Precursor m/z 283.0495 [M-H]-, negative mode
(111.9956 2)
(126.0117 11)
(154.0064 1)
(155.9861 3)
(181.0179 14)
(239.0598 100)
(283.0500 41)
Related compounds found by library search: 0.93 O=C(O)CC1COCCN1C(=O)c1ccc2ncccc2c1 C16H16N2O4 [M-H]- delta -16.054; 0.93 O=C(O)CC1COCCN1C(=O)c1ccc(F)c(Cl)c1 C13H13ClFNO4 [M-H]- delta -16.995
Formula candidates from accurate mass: C12H13ClN2O4 (+1.4 ppm), C10H10ClFN6O (-7.4 ppm), C12H13ClF4O (-8.2 ppm); 47 CHNOPSFCl formulas within 10 ppm
Elemental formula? C12H13ClN2O4
For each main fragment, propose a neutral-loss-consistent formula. 239.0598 C11H12ClN2O2-; 181.0179 C8H6ClN2O-
Report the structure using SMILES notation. O=C(O)CC1COCCN1C(=O)c1ccc(Cl)cn1
Instrument: Bruker timsTOF Pro 2
Energy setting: stepped 20/40/60 eV
Collision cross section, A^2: 163.8
